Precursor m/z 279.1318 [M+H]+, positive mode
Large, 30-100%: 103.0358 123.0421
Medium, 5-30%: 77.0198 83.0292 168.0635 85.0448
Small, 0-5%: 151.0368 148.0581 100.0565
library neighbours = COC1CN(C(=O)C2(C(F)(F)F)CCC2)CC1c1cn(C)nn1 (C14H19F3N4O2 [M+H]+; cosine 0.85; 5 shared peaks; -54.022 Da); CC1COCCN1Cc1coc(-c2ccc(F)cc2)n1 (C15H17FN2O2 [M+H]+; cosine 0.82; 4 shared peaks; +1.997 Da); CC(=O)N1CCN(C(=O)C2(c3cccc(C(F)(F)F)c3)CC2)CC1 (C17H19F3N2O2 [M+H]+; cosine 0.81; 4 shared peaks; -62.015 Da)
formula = C12H17F3N2O2
fragments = 123.0421 C5H6F3+, 103.0358 C5H5F2+, 77.0198 C3H3F2+
smiles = NC(=O)C1CCC(NC(=O)C2(C(F)(F)F)CCC2)C1
instrument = Bruker timsTOF Pro 2
collision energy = 40 eV
ccs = 157.1
